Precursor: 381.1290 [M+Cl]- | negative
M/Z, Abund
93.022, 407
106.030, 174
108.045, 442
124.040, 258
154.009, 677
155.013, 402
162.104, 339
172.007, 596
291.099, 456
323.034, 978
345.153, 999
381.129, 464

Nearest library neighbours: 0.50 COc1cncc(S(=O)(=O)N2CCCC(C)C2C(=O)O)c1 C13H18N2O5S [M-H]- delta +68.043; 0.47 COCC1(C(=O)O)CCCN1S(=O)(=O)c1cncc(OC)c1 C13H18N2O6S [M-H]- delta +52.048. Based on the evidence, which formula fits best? C18H20F2N4O. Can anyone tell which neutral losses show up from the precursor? ClH (hydrogen chloride) to 345.153. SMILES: O=C(NC(c1ccccc1)C(F)F)N1CCn2nc(C3CC3)cc2C1. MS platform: Orbitrap ID-X, MSn scans merged into one pseudo-MS2. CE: merged NCE 15/20/40/60.
